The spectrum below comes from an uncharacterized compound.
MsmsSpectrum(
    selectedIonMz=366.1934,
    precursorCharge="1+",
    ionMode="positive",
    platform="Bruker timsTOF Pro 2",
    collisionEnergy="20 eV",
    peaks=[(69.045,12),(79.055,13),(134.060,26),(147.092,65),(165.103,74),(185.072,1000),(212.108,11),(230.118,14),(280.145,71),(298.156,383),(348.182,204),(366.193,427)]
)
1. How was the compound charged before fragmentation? [M+H]+
2. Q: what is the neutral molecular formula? C20H23N5O2
3. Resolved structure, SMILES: O=C(NC1CC(Cn2cccn2)CC1O)c1ccccc1Cn1cccn1
